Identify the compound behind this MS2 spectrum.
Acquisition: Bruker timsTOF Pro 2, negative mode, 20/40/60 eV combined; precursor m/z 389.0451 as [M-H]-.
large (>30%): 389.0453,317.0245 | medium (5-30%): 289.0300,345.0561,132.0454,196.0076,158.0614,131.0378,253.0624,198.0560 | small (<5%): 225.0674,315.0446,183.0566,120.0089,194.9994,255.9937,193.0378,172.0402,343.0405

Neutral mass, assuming [M-H]-: 389.0451 + 1.0073 = 390.0524 Da.
Formula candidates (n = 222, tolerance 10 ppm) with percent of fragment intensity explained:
C15H8F2N6O5 -0.1 ppm, 100%
C12H11N10O2PS -0.3 ppm, 100%
C17H14N2O7S +0.5 ppm, 100%
C20H11ClN4O3 +1.0 ppm, 100%
C19H11N4O4P +1.5 ppm, 100%
Tied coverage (C17H14N2O7S / C15H8F2N6O5). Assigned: C17H14N2O7S | +0.5 ppm | RDBE 12
Fragment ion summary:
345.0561 C16H13N2O5S-, loss of carbon dioxide (CO2)
317.0245 C14H9N2O5S-, loss of C3H4O2
315.0446 C15H11N2O4S-, loss of C2H2O3
289.0300 C13H9N2O4S-, loss of C4H4O3
196.0076 C8H6NO3S-, loss of C9H7NO4
132.0454 C8H6NO-, loss of C9H7NO6S
131.0378 C8H5NO-, loss of C9H8NO6S
Annotation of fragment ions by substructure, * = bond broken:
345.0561 *c1cc2c(cc1NS(=O)(=O)c1ccc3c(c1)CC(=O)N3)OCCO2
196.0076 *S(=O)(=O)c1ccc2c(c1)CC(=O)N2
132.0454 *c1ccc2c(c1)CC(=O)N2
131.0378 *c1ccc2c(c1)CC(=O)N2
Confirmed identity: 7-(2-oxo-2,3-dihydro-1H-indole-5-sulfonamido)-2,3-dihydro-1,4-benzodioxine-6-carboxylic acid, C17H14N2O7S, O=C1Cc2cc(S(=O)(=O)Nc3cc4c(cc3C(=O)O)OCCO4)ccc2N1
